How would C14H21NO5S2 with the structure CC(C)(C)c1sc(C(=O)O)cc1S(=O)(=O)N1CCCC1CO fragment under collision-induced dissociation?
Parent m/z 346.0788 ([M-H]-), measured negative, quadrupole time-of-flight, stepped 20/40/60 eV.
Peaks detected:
strong (>30%): 139.0586 203.0208 238.1284 302.0900
medium (5-30%): 82.9967 124.0352 156.0614 162.0225 218.0315
weak (<5%): 123.0272 204.1395
CCS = 176.8
